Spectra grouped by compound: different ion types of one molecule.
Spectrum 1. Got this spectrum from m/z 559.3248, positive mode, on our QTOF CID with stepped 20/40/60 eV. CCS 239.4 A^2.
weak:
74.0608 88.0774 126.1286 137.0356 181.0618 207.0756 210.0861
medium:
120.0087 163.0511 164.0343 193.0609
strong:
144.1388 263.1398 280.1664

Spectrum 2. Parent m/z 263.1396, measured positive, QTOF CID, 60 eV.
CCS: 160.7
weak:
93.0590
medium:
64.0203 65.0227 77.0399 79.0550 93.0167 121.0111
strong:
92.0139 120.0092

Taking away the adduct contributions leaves 279.1588 from 559.3248 as [2M+H]+, 279.1589 from 263.1396 as [M+H-NH3]+.
MolecularFormula: C14H21N3O3
Assign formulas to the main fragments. from the [M+H-NH3]+ precursor, 120.0092 C6H2NO2+; 93.0590 C6H7N+; 92.0139 C5H2NO+; 79.0550 C6H7+
Can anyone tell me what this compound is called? 5-(2-tert-butylmorpholine-4-carbonyl)-1H-pyrrole-2-carboxamide
Q: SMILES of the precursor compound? CC(C)(C)C1CN(C(=O)c2ccc(C(N)=O)[nH]2)CCO1
